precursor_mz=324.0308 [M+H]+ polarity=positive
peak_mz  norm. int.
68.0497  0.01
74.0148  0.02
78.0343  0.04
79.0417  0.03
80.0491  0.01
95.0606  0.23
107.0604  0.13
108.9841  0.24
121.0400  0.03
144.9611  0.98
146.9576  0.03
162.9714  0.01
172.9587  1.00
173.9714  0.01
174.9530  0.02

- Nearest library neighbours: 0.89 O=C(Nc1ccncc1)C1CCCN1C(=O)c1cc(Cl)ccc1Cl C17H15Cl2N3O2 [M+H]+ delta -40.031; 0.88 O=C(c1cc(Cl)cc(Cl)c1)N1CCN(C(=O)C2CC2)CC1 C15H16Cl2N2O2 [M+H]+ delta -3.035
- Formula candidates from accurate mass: C8H8F3N7S2 (+0.2 ppm), C14H11Cl2N3O2 (+2.1 ppm), C8H13Cl2F2N3O4 (-4.9 ppm), C18H7F2NOS (+5.8 ppm), C9H11ClFN5O3S (-6.2 ppm); 90 CHNOPSFCl formulas within 10 ppm
- Assigned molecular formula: C14H11Cl2N3O2
- Which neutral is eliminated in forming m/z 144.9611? C8H9N3O2
- SMILES: O=C(CNC(=O)c1ccc(Cl)cc1Cl)Nc1cccnc1
- MS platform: Bruker timsTOF Pro 2
- Which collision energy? 60 eV
- CCS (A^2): 177.3
